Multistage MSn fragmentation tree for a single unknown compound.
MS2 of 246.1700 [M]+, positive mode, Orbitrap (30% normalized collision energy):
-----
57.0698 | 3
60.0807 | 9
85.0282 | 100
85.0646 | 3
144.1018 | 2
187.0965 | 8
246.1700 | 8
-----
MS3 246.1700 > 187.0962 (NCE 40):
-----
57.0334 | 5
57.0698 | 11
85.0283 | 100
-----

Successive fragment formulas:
C12H24NO4+ -(C3H9N)-> C9H15O4+
Identify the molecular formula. C12H24NO4+
Chemical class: Organic nitrogen compounds > Organonitrogen compounds > Quaternary ammonium salts
Common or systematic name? isovaleryl-l-carnitine
Output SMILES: CC(C)CC(=O)OC(CC(=O)O)C[N+](C)(C)C
